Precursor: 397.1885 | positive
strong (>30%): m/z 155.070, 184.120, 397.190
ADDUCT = [M+Na]+
FORMULA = C16H30N4O4S
PRECURSOR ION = C16H30N4NaO4S+
FRAGMENTS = 184.120 C9H16N2O2+, 155.070 C8H11O3+
SMILES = N1C(=O)NC2C1CSC2CCCCC(=O)NCCOCCOCCN
INSTRUMENT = Orbitrap ID-X
COLLISION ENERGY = 20% (normalized)
